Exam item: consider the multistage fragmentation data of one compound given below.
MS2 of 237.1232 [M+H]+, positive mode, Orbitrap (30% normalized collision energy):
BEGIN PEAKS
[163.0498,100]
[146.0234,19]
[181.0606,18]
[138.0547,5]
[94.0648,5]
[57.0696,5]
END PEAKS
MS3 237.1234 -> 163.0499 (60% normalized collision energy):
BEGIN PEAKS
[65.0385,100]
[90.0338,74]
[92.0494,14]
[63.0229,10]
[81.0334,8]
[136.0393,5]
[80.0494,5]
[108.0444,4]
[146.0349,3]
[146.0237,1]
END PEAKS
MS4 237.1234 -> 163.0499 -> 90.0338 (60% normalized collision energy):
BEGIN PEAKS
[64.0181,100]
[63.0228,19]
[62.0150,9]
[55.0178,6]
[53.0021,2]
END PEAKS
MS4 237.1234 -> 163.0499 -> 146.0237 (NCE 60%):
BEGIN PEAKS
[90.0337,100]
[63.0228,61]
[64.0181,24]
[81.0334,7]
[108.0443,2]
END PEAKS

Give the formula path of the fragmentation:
C12H17N2O3+ -(C4H10O)-> C8H7N2O2+ -(C2H3NO2)-> C6H4N+
C12H17N2O3+ -(C4H10O)-> C8H7N2O2+ -(H3N)-> C8H4NO2+
Question: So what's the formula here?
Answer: C12H16N2O3
Question: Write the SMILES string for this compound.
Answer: CC(C)(C)NC(=O)Nc1cccc(C(=O)O)c1
